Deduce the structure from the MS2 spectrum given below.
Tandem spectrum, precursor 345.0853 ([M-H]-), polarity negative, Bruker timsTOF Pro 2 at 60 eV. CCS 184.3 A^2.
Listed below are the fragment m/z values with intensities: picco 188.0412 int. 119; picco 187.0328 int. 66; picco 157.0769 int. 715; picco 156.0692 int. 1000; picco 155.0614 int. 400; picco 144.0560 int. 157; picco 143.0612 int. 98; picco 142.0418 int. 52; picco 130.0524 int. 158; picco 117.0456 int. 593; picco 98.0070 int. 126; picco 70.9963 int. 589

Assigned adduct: [M-H]-. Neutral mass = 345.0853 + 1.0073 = 346.0926 Da.
99 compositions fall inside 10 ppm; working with C16H18N4OS2 (+1.1 ppm; RDBE 10).
Proposed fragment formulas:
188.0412 C10H8N2S-, loss of C6H9N2OS
157.0769 C10H9N2-, loss of C6H8N2OS2
156.0692 C10H8N2-, loss of C6H9N2OS2
155.0614 C10H7N2-, loss of C6H10N2OS2
144.0560 C8H6N3-, loss of C8H11NOS2
143.0612 C9H7N2-, loss of C7H10N2OS2
130.0524 C8H6N2-, loss of C8H11N2OS2
117.0456 C7H5N2-, loss of C9H12N2OS2
98.0070 C4H4NS-, loss of C12H13N3OS
Product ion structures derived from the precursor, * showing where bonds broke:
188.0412 *SCCC(*)c1nc2ccccc2[nH]1
157.0769 *CCC(*)c1nc2ccccc2[nH]1
156.0692 *CCC(*)c1nc2ccccc2[nH]1
155.0614 *CCC(*)c1nc2ccccc2[nH]1
The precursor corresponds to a C16H18N4OS2 species with structure CSCCC(NC(=O)c1scnc1C)c1nc2ccccc2[nH]1.
